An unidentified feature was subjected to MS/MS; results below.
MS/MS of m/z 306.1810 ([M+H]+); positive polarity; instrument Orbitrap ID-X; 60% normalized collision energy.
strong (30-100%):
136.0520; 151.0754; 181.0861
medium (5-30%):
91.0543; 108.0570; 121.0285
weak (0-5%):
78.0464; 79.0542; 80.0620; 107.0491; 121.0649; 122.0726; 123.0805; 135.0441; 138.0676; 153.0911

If [M+H]+ is correct, the neutral compound is 306.1810 - 1.0073 = 305.1737 Da.
Neutral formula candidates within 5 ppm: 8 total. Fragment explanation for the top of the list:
C16H23N3O3 -0.7 ppm, 100%
C10H24N7O2P +2.7 ppm, 78%
C9H23N9OS -3.0 ppm, 100%
Tie-break: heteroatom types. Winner C16H23N3O3 (-0.7 ppm, RDBE 7); runner-up C9H23N9OS needs more element kinds.
How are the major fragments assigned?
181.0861 C10H13O3+, loss of C6H11N3
153.0911 C9H13O2+, loss of C7H11N3O
151.0754 C9H11O2+, loss of C7H13N3O
138.0676 C8H10O2+, loss of C8H14N3O
136.0520 C8H8O2+, loss of C8H16N3O
121.0285 C7H5O2+, loss of C9H19N3O
108.0570 C7H8O+, loss of C9H16N3O2
107.0491 C7H7O+, loss of C9H17N3O2; hydroxybenzyl
91.0543 C7H7+, loss of C9H17N3O3; benzyl/tropylium
Proposed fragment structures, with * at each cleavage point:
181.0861 *Cc1cc(OC)c(OC)cc1OC
Hence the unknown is COc1cc(OC)c(OC)cc1CNCCCn1ccnc1, corresponding to C16H23N3O3.
